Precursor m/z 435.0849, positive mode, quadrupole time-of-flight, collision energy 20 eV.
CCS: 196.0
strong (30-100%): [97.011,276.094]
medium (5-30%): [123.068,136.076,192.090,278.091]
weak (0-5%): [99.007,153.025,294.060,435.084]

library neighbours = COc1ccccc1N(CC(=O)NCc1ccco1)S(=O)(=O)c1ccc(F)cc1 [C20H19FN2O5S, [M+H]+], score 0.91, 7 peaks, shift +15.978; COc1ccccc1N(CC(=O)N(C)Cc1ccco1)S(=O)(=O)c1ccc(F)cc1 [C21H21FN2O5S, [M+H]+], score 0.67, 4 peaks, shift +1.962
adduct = [M+H]+
neutral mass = 434.0770
candidate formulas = C20H23Cl2F2O2P (-1.0 ppm), C20H19FN2O4S2 (+1.4 ppm), C18H18F3O7P (+7.8 ppm); 331 CHNOPSFCl formulas within 10 ppm
formula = C20H19FN2O4S2
smiles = COc1ccccc1N(CC(=O)NCc1cccs1)S(=O)(=O)c1ccc(F)cc1
